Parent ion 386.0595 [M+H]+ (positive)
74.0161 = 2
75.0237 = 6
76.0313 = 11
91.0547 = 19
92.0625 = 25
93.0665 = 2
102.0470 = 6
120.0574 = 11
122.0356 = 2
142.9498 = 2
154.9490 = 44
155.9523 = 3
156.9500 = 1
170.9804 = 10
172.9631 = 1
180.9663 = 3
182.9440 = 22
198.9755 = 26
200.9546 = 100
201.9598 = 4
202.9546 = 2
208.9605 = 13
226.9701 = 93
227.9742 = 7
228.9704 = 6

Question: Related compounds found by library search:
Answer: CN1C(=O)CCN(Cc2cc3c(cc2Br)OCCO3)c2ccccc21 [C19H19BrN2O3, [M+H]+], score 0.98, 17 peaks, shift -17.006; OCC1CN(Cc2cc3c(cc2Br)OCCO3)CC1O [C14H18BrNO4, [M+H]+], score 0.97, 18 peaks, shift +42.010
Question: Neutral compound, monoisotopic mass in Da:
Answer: 385.0525
Question: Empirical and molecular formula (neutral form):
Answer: C16H20BrNO5
Question: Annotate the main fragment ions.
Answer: 226.9701 C9H8BrO2+; 200.9546 C7H6BrO2+; 198.9755 C8H8BrO+; 154.9490 C6H4Br+; 92.0625 C7H8+
Question: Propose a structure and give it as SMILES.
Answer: O=C(O)CC1(NCc2cc3c(cc2Br)OCCO3)CCOCC1
Question: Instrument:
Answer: Bruker timsTOF Pro 2
Question: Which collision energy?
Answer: 60 eV
Question: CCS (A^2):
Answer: 177.5
